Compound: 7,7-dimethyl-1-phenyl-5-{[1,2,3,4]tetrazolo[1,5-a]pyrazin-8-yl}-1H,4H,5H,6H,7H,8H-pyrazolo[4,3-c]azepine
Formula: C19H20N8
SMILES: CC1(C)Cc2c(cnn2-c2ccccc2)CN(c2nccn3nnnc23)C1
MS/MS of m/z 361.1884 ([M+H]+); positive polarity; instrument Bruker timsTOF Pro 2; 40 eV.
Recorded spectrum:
96.0560 | 42 / 144.0816 | 48 / 147.0671 | 22 / 156.0688 | 30 = C10H8N2+ / 157.0760 | 21 = C10H9N2+ / 171.0925 | 100 = C11H11N2+ / 182.0721 | 42 = C11H8N3+ / 211.1240 | 21 = C14H15N2+
